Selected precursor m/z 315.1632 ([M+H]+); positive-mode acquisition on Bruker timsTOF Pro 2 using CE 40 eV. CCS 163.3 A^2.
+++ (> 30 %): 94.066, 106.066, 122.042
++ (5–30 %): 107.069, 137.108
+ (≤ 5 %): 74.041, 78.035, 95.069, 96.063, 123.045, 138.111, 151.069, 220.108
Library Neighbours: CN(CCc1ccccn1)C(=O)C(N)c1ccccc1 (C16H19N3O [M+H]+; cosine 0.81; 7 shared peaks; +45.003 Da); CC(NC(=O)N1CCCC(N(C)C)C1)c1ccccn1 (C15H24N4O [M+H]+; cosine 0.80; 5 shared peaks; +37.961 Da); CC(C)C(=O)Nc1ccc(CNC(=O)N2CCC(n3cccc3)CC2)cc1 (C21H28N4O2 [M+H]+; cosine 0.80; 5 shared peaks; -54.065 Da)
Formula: C14H20F2N4O2
Fragments: 151.069 C5H9F2N2O+, 122.042 C4H6F2NO+, 106.066 C4H9FNO+
Groups: amide, urea, pyridine
Smiles: O=C(CNC(=O)N(C)CC(F)F)N(C)CCc1ccccn1
Name: 2-{[(2,2-difluoroethyl)(methyl)carbamoyl]amino}-N-methyl-N-[2-(pyridin-2-yl)ethyl]acetamide
